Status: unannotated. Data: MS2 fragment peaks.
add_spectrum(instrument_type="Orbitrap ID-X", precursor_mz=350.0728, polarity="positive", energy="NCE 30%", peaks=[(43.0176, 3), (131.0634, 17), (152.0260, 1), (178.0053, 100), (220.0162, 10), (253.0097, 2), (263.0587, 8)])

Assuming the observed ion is [M+H]+, M is 350.0728 - 1.0073 = 349.0655 Da.
formula_candidates=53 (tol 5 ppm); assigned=C16H16ClN3O2S; error=+1.0 ppm; rdbe=10
Can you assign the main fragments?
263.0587 C13H12ClN2O2+, loss of C3H5NS
220.0162 C11H7ClNO2+, loss of C5H10N2S
178.0053 C9H5ClNO+, loss of C7H12N2OS
131.0634 C5H11N2S+, loss of C11H6ClNO2
Substructures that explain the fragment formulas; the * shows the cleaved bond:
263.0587 *CCN(*)C(=O)c1c(-c2ccccc2Cl)noc1C
220.0162 *C(=O)c1c(-c2ccccc2Cl)noc1C
178.0053 *c1onc(-c2ccccc2Cl)c1*
131.0634 *N1CCN=C1SCC
Spectrum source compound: CCSC1=NCCN1C(=O)c1c(-c2ccccc2Cl)noc1C, C16H16ClN3O2S.
